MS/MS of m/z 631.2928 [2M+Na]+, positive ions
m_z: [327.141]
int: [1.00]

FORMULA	C13H19F3N4O
INSTRUMENT	Bruker timsTOF Pro 2
COLLISION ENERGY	20/40/60 eV combined
CCS	241.1
